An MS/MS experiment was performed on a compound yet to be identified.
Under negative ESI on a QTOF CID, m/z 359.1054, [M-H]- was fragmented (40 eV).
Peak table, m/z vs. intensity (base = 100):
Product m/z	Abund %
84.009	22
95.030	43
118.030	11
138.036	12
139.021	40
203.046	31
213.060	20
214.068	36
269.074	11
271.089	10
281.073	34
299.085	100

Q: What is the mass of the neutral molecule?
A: 360.1121
Q: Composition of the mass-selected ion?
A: C18H16FN2O5-
Q: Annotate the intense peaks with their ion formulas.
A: 299.085 C16H12FN2O3-; 281.073 C16H10FN2O2-; 214.068 C13H9FNO-; 213.060 C13H8FNO-; 203.046 C10H7N2O3-; 138.036 C7H5FNO-; 95.030 C6H4F-; 84.009 C3H2NO2-
Q: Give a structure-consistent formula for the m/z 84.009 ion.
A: C3H2NO2-
Q: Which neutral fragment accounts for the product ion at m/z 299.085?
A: C2H4O2
Q: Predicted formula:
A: C18H17FN2O5
Q: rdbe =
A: 11
Q: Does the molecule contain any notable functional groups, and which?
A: ester; amide; alcohol; methoxy; benzene ring; aryl fluoride
Q: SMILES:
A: COC(=O)C(O)CNC(=O)c1cccc(NC(=O)c2ccc(F)cc2)c1
